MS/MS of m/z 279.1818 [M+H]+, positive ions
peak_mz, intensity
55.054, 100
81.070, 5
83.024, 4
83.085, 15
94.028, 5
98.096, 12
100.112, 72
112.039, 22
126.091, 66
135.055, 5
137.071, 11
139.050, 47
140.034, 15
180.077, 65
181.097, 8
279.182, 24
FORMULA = C14H22N4O2
FRAGMENTS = 180.077 C8H10N3O2+; 137.071 C7H9N2O+; 135.055 C7H7N2O+; 126.091 C7H12NO+; 100.112 C6H14N+; 98.096 C6H12N+; 83.085 C6H11+; 55.054 C4H7+
SMILES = Cc1nnc(C2CC(NC(=O)N3CCCCCC3)C2)o1
INSTRUMENT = Orbitrap ID-X
COLLISION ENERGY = merged NCE 20/30/60
